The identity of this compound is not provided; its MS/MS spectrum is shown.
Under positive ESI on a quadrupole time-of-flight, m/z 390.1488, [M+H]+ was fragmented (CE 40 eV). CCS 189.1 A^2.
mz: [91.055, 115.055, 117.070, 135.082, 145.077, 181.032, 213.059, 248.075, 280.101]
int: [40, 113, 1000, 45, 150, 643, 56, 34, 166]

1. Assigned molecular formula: C19H23N3O4S
2. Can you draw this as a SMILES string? COC1CC(c2nc(C3CC3)no2)N(S(=O)(=O)c2ccc3c(c2)CCC3)C1
